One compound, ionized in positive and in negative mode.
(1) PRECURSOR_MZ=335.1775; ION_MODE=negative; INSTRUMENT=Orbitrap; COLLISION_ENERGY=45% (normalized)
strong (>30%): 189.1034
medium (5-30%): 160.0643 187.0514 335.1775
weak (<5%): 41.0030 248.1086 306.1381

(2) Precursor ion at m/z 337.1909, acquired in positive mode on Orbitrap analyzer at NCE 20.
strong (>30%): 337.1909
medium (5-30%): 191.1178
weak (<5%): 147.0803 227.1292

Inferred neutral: 336.1848 from 335.1775 as [M-H]-; 336.1836 from 337.1909 as [M+H]+
Formula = C21H24N2O2
Fragments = from the [M-H]- precursor, 189.1034 C11H13N2O-, 187.0514 C10H7N2O2-, 160.0643 C9H8N2O-, 41.0030 C2HO-
Smiles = CCN1C(=O)CCc2cc(NC(=O)CCCc3ccccc3)ccc21
